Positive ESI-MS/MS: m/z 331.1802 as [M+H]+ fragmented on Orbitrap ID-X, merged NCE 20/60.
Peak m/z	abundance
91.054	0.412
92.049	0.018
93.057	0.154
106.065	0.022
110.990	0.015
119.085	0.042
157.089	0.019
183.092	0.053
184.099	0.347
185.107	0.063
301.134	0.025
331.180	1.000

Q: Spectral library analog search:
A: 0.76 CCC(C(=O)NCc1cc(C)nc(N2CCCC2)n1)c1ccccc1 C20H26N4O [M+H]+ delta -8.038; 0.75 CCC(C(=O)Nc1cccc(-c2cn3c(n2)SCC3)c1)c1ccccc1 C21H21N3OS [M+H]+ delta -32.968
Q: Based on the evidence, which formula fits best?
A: C22H22N2O
Q: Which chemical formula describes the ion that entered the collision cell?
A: C22H23N2O+
Q: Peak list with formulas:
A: 185.107 C12H13N2+, 184.099 C12H12N2+, 183.092 C12H11N2+, 119.085 C9H11+, 93.057 C6H7N+, 91.054 C7H7+
Q: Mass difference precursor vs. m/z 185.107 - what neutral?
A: C10H10O
Q: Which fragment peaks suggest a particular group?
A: 91.054 = benzyl/tropylium
Q: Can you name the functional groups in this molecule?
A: amide, benzene ring, pyridine
Q: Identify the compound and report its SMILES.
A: CCC(C(=O)Nc1ccc(Cc2ccncc2)cc1)c1ccccc1
Q: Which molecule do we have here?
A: 2-phenyl-N-[4-(4-pyridinylmethyl)phenyl]butanamide
